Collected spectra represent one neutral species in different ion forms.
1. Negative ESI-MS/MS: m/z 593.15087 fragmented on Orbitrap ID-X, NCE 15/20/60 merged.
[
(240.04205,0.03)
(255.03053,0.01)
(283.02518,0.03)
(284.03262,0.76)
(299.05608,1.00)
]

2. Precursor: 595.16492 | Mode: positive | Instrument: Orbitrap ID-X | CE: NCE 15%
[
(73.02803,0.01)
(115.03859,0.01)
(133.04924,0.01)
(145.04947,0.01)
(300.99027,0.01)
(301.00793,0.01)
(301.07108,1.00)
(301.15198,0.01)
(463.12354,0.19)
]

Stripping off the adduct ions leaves 594.1581 from 593.15087 as [M-H]-, 594.1576 from 595.16492 as [M+H]+.
formula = C27H30O15
fragments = from the [M+H]+ precursor, 463.12354 C22H23O11+; 301.07108 C16H13O6+
smiles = C1(O)C(OCC2OC(Oc3cc4occ(-c5ccc(O)cc5)c(=O)c4c(O)c3OC)C(O)C(O)C2O)OCC(O)C1O
name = Tectorigenin 7-O-xylosylglucoside
